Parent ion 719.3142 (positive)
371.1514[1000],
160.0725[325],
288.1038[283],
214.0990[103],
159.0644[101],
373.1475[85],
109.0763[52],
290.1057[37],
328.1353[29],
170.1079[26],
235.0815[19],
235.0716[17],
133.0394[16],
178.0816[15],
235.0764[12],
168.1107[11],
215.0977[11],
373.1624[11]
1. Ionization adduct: [2M+Na]+
2. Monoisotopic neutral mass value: 348.1620
3. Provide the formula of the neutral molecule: C17H24N4O2S
4. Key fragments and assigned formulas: 371.1514 C17H24N4NaO2S+, 159.0644 C6H8N4Na+
5. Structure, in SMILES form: Cc1ccc(C(C)(C)C)cc1S(=O)(=O)C(C)c1nnnn1C1CC1
6. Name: 5-[1-(5-tert-butyl-2-methylbenzenesulfonyl)ethyl]-1-cyclopropyl-1H-1,2,3,4-tetrazole
7. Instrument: Bruker timsTOF Pro 2
8. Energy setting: 60 eV
9. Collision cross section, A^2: 266.4
